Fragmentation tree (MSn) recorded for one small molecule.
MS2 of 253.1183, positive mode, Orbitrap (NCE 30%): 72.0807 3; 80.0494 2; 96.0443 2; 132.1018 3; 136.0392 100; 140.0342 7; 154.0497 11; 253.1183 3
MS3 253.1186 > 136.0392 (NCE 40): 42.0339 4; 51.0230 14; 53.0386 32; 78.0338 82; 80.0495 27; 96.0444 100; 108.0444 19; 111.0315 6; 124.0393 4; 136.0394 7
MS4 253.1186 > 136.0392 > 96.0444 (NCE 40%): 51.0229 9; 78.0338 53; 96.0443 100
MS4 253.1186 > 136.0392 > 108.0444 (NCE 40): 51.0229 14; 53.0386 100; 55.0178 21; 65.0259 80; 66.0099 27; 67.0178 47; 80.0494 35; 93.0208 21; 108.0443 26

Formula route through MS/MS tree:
C12H17N2O4+ -(C5H11NO2)-> C7H6NO2+ -(C2O)-> C5H6NO+
C12H17N2O4+ -(C5H11NO2)-> C7H6NO2+ -(CO)-> C6H6NO+
{"adduct": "[M+H]+", "formula": "C12H16N2O4", "smiles": "CCCN(CC(=O)O)C(=O)c1cccnc1OC"}
